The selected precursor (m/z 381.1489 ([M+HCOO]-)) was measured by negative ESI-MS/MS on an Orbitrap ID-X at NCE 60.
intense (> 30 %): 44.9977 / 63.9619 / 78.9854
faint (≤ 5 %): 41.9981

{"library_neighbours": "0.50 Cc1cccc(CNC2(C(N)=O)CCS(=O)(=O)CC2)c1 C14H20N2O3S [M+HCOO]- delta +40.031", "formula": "C17H24N2O3S", "fragments": "78.9854 CH3O2S-, 63.9619 O2S-", "smiles": "N1(C(=O)NC2CCS(=O)(=O)C2)CCC(Cc2ccccc2)CC1"}
